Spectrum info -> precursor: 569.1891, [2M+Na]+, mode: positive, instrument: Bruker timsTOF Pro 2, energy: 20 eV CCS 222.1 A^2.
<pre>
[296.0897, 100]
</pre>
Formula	C15H15NO4
Fragments	296.0897 C15H15NNaO4+
